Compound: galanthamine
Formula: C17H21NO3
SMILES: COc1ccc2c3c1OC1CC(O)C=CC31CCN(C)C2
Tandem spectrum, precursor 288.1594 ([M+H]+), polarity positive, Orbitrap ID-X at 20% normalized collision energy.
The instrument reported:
| m/e | int (%) | annotation |
| :-: | :-: | :-: |
| 44.049 | 2 | C2H6N+ |
| 58.065 | 16 | C3H8N+ |
| 151.099 | 3 | C9H13NO+ |
| 197.096 | 4 | C14H13O+ |
| 209.096 | 7 | C15H13O+ |
| 213.091 | 34 | C14H13O2+ |
| 225.091 | 17 | C15H13O2+ |
| 231.102 | 47 | C14H15O3+ |
| 270.149 | 24 | C17H20NO2+ |
| 288.159 | 100 | C17H22NO3+ |
